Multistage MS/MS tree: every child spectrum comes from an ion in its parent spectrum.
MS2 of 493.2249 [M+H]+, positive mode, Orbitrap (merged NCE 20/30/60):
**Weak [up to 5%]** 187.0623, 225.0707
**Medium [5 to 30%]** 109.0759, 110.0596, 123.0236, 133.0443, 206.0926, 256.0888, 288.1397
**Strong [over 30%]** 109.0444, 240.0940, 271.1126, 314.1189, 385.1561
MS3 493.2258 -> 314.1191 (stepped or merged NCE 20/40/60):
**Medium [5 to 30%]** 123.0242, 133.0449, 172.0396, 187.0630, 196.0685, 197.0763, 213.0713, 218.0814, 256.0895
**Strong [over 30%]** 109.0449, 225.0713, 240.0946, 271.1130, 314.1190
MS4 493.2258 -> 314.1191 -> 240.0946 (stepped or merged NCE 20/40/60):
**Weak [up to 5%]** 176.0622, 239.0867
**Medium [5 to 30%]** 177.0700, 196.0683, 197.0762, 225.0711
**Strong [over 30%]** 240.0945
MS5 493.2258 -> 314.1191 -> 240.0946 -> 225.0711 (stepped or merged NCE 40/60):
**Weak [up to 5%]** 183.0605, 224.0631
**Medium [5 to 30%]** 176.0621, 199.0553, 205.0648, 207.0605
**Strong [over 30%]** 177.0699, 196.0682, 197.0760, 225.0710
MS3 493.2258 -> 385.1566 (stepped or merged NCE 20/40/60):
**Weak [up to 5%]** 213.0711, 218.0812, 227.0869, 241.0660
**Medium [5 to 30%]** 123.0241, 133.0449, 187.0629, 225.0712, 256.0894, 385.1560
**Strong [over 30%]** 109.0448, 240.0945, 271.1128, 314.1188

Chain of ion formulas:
C27H30FN4O4+ -(C9H13N3O)-> C18H17FNO3+ -(C2H4NO2)-> C16H13FO+ -(CH3)-> C15H10FO+
C27H30FN4O4+ -(C6H8N2)-> C21H22FN2O4+
{"formula": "C27H29FN4O4", "smiles": "c1ccnc(CNC(=O)C(C)NC(=O)N2CCc3cc(OC)c(OC)cc3C2c2ccc(F)cc2)c1"}
